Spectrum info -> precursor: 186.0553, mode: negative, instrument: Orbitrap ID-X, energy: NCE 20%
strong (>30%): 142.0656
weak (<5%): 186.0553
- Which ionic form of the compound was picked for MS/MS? [M-H]-
- Composition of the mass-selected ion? C11H8NO2-
- Neutral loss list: CO2 (carbon dioxide) to 142.0656
- Which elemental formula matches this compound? C11H9NO2
- Key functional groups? carboxylic acid; benzene ring
- Putative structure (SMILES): O=C(O)c1[nH]ccc1-c1ccccc1
